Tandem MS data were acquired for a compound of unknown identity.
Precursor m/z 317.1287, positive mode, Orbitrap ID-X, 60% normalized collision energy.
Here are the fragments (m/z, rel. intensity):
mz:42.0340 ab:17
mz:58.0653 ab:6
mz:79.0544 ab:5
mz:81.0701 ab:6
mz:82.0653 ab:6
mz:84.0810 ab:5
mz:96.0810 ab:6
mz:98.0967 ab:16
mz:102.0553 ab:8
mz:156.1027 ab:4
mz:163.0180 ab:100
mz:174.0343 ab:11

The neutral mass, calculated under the [M+H]+ assumption, is 317.1287 - 1.0073 = 316.1214 Da.
5 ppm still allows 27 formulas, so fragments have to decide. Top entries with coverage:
C20H16N2O2 +0.8 ppm, 100%
C12H17F5N2O2 +1.3 ppm, 100%
C12H20N4O4S +2.8 ppm, 100%
Explained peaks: C12H20N4O4S ties C20H16N2O2. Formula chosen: C12H20N4O4S (+2.8 ppm, RDBE 5).
Breaking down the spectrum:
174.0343 C5H8N3O2S+, loss of C7H13NO2
102.0553 C4H8NO2+, loss of C8H13N3O2S
98.0967 C6H12N+, loss of C6H9N3O4S
96.0810 C6H10N+, loss of C6H11N3O4S
84.0810 C5H10N+, loss of C7H11N3O4S; tetrahydropyridinium (piperidine type)
82.0653 C5H8N+, loss of C7H13N3O4S
81.0701 C6H9+, loss of C6H12N4O4S
58.0653 C3H8N+, loss of C9H13N3O4S
42.0340 C2H4N+, loss of C10H17N3O4S
Note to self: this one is COC(=O)N1CCC(CNS(=O)(=O)c2cn(C)cn2)CC1, C12H20N4O4S.
